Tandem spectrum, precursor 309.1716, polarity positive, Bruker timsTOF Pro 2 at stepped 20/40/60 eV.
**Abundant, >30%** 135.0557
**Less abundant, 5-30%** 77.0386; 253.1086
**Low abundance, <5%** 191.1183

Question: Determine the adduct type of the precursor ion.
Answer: [M+H]+
Question: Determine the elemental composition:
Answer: C18H20N4O
Question: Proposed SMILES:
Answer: CC(C)(C)n1nc(C(=O)Nc2ccccc2C#N)cc1C1CC1
Question: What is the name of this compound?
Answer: 1-tert-butyl-N-(2-cyanophenyl)-5-cyclopropyl-1H-pyrazole-3-carboxamide
